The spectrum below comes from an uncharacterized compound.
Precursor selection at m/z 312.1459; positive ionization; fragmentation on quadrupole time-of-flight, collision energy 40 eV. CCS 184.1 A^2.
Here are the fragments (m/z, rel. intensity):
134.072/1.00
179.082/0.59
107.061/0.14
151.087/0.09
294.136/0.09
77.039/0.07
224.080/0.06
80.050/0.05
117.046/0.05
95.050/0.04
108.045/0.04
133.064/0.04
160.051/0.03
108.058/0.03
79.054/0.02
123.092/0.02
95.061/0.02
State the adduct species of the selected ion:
[M+H]+
Neutral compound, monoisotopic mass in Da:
311.1382
Q: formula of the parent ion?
C16H18N5O2+
Major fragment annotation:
294.136 C16H16N5O+; 179.082 C9H11N2O2+; 151.087 C8H11N2O+; 134.072 C7H8N3+; 117.046 C7H5N2+; 108.045 C6H6NO+; 107.061 C6H7N2+; 77.039 C6H5+
Give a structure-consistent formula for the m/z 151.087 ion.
C8H11N2O+
Which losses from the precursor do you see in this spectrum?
H2O (water) to 294.136
Which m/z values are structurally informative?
77.039 = phenyl
From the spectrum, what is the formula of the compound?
C16H17N5O2
Anyone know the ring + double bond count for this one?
11
Functional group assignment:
amide; benzene ring; pyrazole
Which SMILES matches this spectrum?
CCc1n[nH]c(=O)c(C(=O)Nc2ccc3[nH]ncc3c2)c1CC
